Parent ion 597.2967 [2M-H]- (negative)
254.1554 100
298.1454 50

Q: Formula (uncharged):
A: C18H21NO3
Q: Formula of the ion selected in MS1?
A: C36H41N2O6-
Q: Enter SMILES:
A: Cc1ccc(C(=O)N2C3CC4CC(C3)CC2C4)cc1C(=O)O
Q: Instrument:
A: Bruker timsTOF Pro 2
Q: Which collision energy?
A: 60 eV
Q: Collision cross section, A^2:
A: 239.3
